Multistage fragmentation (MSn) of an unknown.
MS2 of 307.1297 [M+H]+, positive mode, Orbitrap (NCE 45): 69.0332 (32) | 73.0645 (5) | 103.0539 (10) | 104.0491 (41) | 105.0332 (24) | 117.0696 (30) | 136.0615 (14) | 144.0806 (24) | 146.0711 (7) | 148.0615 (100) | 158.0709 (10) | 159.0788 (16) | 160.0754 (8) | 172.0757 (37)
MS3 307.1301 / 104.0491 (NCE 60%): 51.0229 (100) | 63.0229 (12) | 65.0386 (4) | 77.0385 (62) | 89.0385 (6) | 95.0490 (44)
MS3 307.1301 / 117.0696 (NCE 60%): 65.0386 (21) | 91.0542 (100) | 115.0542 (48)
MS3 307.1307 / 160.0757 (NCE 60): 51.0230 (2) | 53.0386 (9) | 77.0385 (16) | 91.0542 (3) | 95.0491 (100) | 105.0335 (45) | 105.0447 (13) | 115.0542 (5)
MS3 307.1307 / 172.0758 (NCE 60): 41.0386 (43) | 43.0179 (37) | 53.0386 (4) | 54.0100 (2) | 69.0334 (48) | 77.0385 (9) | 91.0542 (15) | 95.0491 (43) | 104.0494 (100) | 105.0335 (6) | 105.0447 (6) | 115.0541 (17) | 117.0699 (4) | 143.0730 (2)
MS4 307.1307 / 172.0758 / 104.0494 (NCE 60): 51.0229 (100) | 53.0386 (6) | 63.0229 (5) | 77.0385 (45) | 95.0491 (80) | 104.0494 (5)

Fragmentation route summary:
C16H15N6O+, minus C6H5N5 gives C10H10NO+
C16H15N6O+, minus C5H5N5 gives C11H10NO+
Determine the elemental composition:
C16H14N6O
Structure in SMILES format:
c1ccc(-c2nc(CCNc3ncnc4[nH]ncc34)co2)cc1
